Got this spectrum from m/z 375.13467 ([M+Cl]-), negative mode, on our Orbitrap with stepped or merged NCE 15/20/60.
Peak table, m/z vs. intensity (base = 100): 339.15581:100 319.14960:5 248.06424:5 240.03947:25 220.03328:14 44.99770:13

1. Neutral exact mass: 340.1650
2. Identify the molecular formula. C19H23F3O2
3. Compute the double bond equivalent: 7
4. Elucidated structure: CCCCCCCCC=C1C=C(C(F)(F)F)c2cc(O)c(O)cc21
5. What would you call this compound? (E/Z)-E64FC26
